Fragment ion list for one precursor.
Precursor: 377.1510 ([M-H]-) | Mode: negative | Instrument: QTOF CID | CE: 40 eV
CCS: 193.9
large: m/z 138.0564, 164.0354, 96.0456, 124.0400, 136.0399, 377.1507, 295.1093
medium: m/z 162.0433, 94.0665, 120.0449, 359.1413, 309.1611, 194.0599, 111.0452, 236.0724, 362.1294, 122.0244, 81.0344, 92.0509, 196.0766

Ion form [M-H]-; neutral M computed as 377.1510 + 1.0073 = 378.1583.
Accurate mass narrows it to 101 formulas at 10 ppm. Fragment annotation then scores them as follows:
C22H22N2O4 +0.8 ppm, 100%
C15H22N8O2S -1.0 ppm, 100%
C12H20F2N8O4 +1.9 ppm, 100%
Equal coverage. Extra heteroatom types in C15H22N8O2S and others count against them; C22H22N2O4 stands (+0.8 ppm, RDBE 13).
Formulas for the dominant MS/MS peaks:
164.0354 C8H6NO3-, loss of C14H15NO
138.0564 C7H8NO2-, loss of C15H13NO2
136.0399 C7H6NO2-, loss of C15H15NO2
124.0400 C6H6NO2-, loss of C16H15NO2
96.0456 C5H6NO-, loss of C17H15NO3
Interpreted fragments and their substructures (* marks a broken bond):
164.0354 *C(=O)Cn1c(C)cc(O)cc1=O
138.0564 *Cn1c(C)cc(O)cc1=O
136.0399 *Cn1c(C)cc(O)cc1=O
124.0400 *n1c(C)cc(O)cc1=O
Best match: COc1ccc(-c2ccc(CNC(=O)Cn3c(C)cc(O)cc3=O)cc2)cc1 [C22H22N2O4]
